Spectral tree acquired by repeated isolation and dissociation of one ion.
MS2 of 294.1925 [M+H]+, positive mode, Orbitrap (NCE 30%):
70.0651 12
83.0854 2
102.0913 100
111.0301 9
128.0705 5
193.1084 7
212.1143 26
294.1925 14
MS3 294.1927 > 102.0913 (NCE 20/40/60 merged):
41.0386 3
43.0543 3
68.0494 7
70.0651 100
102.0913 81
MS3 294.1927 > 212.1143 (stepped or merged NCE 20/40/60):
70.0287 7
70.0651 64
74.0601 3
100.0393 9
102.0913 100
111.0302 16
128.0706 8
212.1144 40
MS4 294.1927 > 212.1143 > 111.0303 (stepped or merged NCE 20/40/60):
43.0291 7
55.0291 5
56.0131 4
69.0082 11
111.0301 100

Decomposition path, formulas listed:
C14H24N5O2+ -(C9H12N4O)-> C5H12NO+
C14H24N5O2+ -(C6H10)-> C8H14N5O2+ -(C5H11NO)-> C3H3N4O+
1. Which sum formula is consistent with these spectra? C14H23N5O2
2. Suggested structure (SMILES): COC1CCN(C(=O)Nc2ncn(C3CCCCC3)n2)C1
